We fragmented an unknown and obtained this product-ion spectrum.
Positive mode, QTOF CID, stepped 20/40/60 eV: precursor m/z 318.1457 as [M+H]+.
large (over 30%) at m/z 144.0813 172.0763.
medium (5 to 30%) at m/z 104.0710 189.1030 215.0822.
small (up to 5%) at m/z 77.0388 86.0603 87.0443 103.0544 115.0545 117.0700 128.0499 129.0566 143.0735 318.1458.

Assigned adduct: [M+H]+. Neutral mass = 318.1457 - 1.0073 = 317.1384 Da.
Considering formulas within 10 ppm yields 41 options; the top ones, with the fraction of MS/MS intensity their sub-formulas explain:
C16H19N3O4 +2.7 ppm, 99%
C14H16FN7O -5.1 ppm, 88%
C10H20N7O3P +6.0 ppm, 99%
C16H20ClN5 -7.3 ppm, 88%
C9H16FN9O3 +7.6 ppm, 99%
Fragment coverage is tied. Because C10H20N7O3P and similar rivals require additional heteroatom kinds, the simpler C16H19N3O4 is chosen (+2.7 ppm; RDBE 9).
The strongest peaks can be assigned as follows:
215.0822 C12H11N2O2+, loss of C4H9NO2
189.1030 C11H13N2O+, loss of C5H7NO3
172.0763 C11H10NO+, loss of C5H10N2O3
144.0813 C10H10N+, loss of C6H10N2O4
143.0735 C10H9N+, loss of C6H11N2O4
104.0710 C4H10NO2+, loss of C12H10N2O2
For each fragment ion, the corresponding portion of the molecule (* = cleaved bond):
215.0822 *C(=O)NCc1cc2ccccc2n(C)c1=O
189.1030 *NCc1cc2ccccc2n(C)c1=O
172.0763 *Cc1cc2ccccc2n(C)c1=O
104.0710 *NCCCC(=O)O
Result: 4-({[(1-methyl-2-oxo-1,2-dihydroquinolin-3-yl)methyl]carbamoyl}amino)butanoic acid | C16H19N3O4 | Cn1c(=O)c(CNC(=O)NCCCC(=O)O)cc2ccccc21
